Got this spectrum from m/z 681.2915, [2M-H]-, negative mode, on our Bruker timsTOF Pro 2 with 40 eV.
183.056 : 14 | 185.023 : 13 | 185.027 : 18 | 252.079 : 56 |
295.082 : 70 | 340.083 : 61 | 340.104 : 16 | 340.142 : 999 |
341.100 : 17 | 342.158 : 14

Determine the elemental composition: C17H19N5O3
Interpreted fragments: 340.142 C17H18N5O3-; 252.079 C14H10N3O2-
What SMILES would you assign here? CN(C)C(=O)NCCNC(=O)c1c[nH]nc1-c1cc2ccccc2o1
